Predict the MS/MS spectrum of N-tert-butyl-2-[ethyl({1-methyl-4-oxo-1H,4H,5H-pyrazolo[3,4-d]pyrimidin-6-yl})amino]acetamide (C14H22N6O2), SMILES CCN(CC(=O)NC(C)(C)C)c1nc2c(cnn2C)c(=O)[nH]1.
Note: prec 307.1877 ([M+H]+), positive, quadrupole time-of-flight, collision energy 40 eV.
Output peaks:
    124.051=0.064
    149.046=0.127 <C6H5N4O+>
    149.083=0.111
    163.098=0.034
    178.074=0.076 <C7H8N5O+>
    206.105=1.000 <C9H12N5O+>
    234.099=0.201 <C10H12N5O2+>
Ion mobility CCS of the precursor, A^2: 180.2
